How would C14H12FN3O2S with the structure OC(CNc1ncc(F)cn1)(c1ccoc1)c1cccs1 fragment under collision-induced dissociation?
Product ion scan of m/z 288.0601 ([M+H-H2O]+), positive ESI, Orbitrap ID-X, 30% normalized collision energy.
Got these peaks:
Peak m/z = 114.0460, 126.0460, 147.0262, 174.0372, 175.0212, 176.0619, 178.0411, 204.0567, 227.0855, 243.0387, 245.0419, 246.0493, 260.0652, 270.0498, 271.0339, 288.0603
Intensity = 7, 12, 100, 72, 56, 20, 8, 7, 8, 17, 23, 8, 89, 29, 15, 28
annotation = C4H5FN3+, C5H5FN3+, C9H7S+, C10H8NS+, C10H7OS+, C9H7FN3+, -, C10H7FN3O+, -, -, -, -, C13H11FN3S+, C14H9FN3S+, C14H8FN2OS+, C14H11FN3OS+
